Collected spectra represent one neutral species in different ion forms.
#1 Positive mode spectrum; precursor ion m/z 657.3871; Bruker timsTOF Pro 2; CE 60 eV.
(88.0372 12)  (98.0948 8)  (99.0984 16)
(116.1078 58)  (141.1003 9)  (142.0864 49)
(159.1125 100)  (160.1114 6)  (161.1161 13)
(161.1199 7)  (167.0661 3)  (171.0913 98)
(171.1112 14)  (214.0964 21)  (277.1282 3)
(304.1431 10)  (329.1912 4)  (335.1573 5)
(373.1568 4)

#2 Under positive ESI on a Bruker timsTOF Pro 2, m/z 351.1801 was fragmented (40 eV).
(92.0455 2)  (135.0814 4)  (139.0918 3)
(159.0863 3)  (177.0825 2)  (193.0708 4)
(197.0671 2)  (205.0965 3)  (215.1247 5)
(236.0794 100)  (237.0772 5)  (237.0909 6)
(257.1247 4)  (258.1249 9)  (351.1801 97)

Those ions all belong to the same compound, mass 328.1899 from 657.3871 as [2M+H]+; 328.1909 from 351.1801 as [M+Na]+.
Formula	C18H24N4O2
Fragments	from the [M+Na]+ precursor, 257.1247 C13H18N2NaO2+, 236.0794 C12H11N3NaO+
Smiles	CC(NC(=O)N1CCCC(CO)C1)c1cccc(-n2cccn2)c1
